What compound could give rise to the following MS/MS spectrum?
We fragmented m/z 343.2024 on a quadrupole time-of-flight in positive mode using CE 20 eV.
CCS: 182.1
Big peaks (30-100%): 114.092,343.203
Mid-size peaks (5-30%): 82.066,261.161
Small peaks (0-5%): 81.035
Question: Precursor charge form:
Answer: [M+H]+
Question: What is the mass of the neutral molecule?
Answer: 342.1943
Question: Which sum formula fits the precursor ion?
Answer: C20H27N2O3+
Question: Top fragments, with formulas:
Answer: 261.161 C15H21N2O2+; 114.092 C6H12NO+; 82.066 C5H8N+
Question: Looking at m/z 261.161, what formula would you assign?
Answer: C15H21N2O2+
Question: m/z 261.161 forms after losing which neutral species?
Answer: C5H6O
Question: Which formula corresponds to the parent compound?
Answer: C20H26N2O3
Question: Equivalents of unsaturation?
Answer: 9
Question: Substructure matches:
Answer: amide, methoxy, tertiary amine, benzene ring, pyrrolidine, furan
Question: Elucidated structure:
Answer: COC1CC(C(=O)N(Cc2cccc(C)c2)Cc2ccco2)N(C)C1
